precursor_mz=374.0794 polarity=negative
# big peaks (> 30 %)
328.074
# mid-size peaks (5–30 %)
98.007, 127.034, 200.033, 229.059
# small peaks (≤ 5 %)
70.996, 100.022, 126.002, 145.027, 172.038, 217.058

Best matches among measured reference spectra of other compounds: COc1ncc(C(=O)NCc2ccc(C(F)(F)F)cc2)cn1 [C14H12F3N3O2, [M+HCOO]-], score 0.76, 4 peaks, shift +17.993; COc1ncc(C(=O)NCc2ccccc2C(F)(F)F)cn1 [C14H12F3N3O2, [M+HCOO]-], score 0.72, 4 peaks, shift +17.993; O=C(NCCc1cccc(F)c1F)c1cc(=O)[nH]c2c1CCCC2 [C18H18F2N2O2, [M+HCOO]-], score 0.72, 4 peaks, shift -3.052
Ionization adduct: [M+HCOO]-
Formulas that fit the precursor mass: C14H14F3N3OS (+0.7 ppm), C10H13FN7O3P (+3.2 ppm), C10H21Cl2N5OS (-9.7 ppm); 73 CHNOPSFCl formulas within 10 ppm
Formula: C14H14F3N3OS
Label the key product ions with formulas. 328.074 C14H13F3N3OS-; 127.034 C5H7N2S-; 98.007 C4H4NS-
Deduced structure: Cc1ncsc1CNC(=O)NCc1cccc(C(F)(F)F)c1
Instrument: Bruker timsTOF Pro 2
CE: stepped 20/40/60 eV
Collision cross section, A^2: 184.3
